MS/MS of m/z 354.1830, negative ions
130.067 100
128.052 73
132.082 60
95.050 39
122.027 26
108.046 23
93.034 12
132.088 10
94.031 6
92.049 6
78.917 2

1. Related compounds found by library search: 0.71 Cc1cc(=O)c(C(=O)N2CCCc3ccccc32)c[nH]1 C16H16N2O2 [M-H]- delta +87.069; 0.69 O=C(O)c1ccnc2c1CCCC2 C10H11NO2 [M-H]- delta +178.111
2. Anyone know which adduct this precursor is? [M-H]-
3. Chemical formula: C20H25N3O3
4. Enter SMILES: Cc1cc(C(=O)NCC(=O)NCCN2CCCc3ccccc32)c(C)o1
5. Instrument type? Bruker timsTOF Pro 2
6. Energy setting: 60 eV
7. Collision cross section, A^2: 187.8
